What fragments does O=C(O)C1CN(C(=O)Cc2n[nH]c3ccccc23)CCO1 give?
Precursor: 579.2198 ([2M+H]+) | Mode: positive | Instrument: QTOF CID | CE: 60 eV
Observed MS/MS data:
77.0383 <3> 86.0609 <21> 131.0611 <100> 159.0556 <24> 177.0671 <7> 290.1133 <26>
Collision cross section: 218.9
